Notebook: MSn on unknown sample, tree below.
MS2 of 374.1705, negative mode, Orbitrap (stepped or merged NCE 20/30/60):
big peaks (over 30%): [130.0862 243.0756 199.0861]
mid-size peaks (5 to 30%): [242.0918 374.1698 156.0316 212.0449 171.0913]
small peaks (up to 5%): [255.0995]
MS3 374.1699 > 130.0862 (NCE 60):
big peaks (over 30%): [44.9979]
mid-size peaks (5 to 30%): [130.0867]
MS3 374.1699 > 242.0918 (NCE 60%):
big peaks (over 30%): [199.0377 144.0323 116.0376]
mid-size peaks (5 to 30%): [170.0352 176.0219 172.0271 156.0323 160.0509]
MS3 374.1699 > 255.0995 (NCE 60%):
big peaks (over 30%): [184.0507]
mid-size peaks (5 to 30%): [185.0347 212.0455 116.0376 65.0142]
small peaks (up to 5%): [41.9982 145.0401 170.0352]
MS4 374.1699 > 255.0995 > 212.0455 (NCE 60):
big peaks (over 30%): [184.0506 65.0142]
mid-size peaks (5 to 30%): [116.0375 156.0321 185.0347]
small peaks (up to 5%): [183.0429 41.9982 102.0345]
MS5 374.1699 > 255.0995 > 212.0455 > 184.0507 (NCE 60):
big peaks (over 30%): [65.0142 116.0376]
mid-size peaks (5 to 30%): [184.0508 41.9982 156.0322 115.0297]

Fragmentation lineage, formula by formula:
C19H24N3O5- -(C6H12O3)-> C13H12N3O2-
Q: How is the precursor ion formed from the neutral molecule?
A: [M-H]-
Q: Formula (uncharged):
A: C19H25N3O5
Q: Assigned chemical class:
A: Organic acids and derivatives > Carboxylic acids and derivatives
Q: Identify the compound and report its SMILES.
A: N(C(=O)C(C(C)C)n1c(=O)[nH]c2ccccc2c1=O)C(C(=O)O)C(C)CC
Q: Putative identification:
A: EiM07-17671
